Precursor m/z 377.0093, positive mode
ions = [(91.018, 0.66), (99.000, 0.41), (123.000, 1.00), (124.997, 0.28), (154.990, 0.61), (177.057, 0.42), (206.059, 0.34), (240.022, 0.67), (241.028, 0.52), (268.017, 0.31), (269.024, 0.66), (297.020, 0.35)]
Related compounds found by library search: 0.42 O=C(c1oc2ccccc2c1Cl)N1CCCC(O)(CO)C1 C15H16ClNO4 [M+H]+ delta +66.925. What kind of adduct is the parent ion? [M+H]+. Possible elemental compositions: C17H10Cl2N2O4 (+0.7 ppm), C14H3F3N6O2S (+8.0 ppm), C13H5ClF4N4O3 (+9.0 ppm); 195 CHNOPSFCl formulas within 10 ppm. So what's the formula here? C17H10Cl2N2O4. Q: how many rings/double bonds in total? 13. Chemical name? N-(5-carbamoyl-2-chlorophenyl)-6-chloro-4-oxo-4H-chromene-2-carboxamide. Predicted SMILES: NC(=O)c1ccc(Cl)c(NC(=O)c2cc(=O)c3cc(Cl)ccc3o2)c1. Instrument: Bruker timsTOF Pro 2. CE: 60 eV. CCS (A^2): 187.6.
